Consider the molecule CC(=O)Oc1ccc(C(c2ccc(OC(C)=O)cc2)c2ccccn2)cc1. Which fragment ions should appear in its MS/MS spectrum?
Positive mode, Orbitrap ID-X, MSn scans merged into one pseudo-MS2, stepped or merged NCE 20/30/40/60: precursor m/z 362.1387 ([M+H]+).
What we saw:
pico 184.0755 intens. 100 C12H10NO+ | pico 167.0728 intens. 33 C12H9N+ | pico 183.0678 intens. 33 C12H9NO+ | pico 362.1379 intens. 11 C22H20NO4+ | pico 226.0860 intens. 11 C14H12NO2+ | pico 154.0649 intens. 9 C11H8N+ | pico 166.0650 intens. 9 C12H8N+ | pico 139.0541 intens. 6
pico 156.0806 intens. 5 C11H10N+ | pico 155.0728 intens. 3 C11H9N+ | pico 140.0493 intens. 3
